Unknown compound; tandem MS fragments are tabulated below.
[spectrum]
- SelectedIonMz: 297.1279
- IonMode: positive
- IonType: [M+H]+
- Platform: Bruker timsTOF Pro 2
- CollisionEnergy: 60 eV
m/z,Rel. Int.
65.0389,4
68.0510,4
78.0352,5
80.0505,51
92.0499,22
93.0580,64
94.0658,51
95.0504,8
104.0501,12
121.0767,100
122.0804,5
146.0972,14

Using [M+H]+, the arithmetic 297.1279 - 1.0073 gives 296.1206 Da for M.
35 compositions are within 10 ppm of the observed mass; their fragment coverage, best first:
C9H15F3N6O2 -0.8 ppm, 100%
C14H20N2O3S +3.9 ppm, 100%
C11H16N6O4 -9.0 ppm, 100%
C11H16N6O4 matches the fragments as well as C14H20N2O3S; still, the formula is C14H20N2O3S (+3.9 ppm, RDBE 6).
My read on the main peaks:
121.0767 C7H9N2+, loss of C7H12O3S
104.0501 C7H6N+, loss of C7H15NO3S
95.0504 C6H7O+, loss of C8H14N2O2S
94.0658 C6H8N+, loss of C8H13NO3S
93.0580 C6H7N+, loss of C8H14NO3S
92.0499 C6H6N+, loss of C8H15NO3S
80.0505 C5H6N+, loss of C9H15NO3S
78.0352 C5H4N+, loss of C9H17NO3S
65.0389 C5H5+, loss of C9H16N2O3S
Substructure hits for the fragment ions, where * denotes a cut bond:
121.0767 *N(C)Cc1cccnc1
95.0504 *C(=O)C1(*)CCCC1
94.0658 *Cc1cccnc1
93.0580 *Cc1cccnc1
Best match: CN(Cc1cccnc1)C(=O)C1(S(C)(=O)=O)CCCC1 [C14H20N2O3S]
